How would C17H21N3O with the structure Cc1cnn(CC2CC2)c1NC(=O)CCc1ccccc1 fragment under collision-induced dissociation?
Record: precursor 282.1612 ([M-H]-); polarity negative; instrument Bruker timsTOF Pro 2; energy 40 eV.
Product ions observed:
high [>30%]: 96.057 | mid [5-30%]: 79.030,95.049,122.036,150.104,282.161 | low [<5%]: 108.056,131.051,134.074
CCS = 172.8
